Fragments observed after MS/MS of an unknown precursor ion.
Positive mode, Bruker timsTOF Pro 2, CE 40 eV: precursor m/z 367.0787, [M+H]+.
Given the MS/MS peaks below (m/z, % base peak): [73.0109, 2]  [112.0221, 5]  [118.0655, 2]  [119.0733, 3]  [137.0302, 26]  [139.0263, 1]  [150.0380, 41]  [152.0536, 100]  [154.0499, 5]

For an [M+H]+ ion, the uncharged species has mass 367.0787 - 1.0073 = 366.0714 Da.
formula_candidates=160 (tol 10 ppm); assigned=C16H18N2O4S2; error=+1.7 ppm; rdbe=9
Fragments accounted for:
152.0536 C8H10NS+, loss of C8H9NO4S
150.0380 C8H8NS+, loss of C8H11NO4S
137.0302 C7H7NS+, loss of C9H12NO4S
112.0221 C5H6NS+, loss of C11H13NO4S
Candidate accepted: Cc1cnc(C(NS(=O)(=O)c2cccc3c2OCCO3)C2CC2)s1, C16H18N2O4S2.
